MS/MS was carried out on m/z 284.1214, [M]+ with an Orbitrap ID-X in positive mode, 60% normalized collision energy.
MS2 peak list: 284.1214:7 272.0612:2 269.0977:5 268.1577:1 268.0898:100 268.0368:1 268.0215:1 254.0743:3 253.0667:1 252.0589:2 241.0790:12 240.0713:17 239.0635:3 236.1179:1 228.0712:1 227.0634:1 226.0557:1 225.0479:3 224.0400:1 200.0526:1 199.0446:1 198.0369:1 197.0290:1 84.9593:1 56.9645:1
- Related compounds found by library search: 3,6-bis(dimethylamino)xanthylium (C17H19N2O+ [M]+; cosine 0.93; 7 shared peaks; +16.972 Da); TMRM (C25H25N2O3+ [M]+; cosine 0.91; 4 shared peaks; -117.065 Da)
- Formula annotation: C16H18N3S+
- Key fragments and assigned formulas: 268.0898 C15H14N3S+; 241.0790 C14H13N2S+; 240.0713 C14H12N2S+
- Compound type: Benzothiazines
- Which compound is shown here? 3-N,3-N,7-N,7-N-tetramethylphenothiazin-5-ium-3,7-diamine
- Enter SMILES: CN(C)c1ccc2nc3ccc(=[N+](C)C)cc-3sc2c1
